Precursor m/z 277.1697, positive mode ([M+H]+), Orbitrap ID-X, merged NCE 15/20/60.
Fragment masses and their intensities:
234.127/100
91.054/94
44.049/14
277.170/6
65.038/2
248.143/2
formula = C19H20N2
smiles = CN1CCc2c(c3ccccc3n2Cc2ccccc2)C1
name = Mebhydrolin
